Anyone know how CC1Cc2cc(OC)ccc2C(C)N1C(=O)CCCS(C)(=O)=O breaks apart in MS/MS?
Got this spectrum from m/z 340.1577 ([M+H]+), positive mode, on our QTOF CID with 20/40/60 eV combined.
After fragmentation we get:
strong (over 30%):
192.139 [C12H18NO+]
medium (5 to 30%):
121.032 [C4H9O2S+]	121.065 [C8H9O+]	149.027 [C5H9O3S+]	149.096 [C10H13O+]	160.088 [C11H12O+]	175.112 [C12H15O+]	340.158 [C17H26NO4S+]
